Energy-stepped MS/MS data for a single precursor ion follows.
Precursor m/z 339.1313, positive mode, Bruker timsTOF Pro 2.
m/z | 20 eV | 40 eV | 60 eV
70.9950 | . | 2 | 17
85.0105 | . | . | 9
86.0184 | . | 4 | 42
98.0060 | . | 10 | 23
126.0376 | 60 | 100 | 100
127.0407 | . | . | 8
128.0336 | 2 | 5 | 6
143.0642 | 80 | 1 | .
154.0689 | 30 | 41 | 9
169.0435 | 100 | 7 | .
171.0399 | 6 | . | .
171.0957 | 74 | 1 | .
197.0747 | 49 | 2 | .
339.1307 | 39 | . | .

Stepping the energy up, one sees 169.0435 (C7H9N2OS+) lose its lead to 126.0376 (C6H8NS+).
Adduct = [M+H]+
Formula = C15H22N4OS2
Smiles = Cc1nc(CNC(=O)NCc2csc(C(C)(C)C)n2)sc1C
Name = 1-[(2-tert-butyl-1,3-thiazol-4-yl)methyl]-3-[(4,5-dimethyl-1,3-thiazol-2-yl)methyl]urea
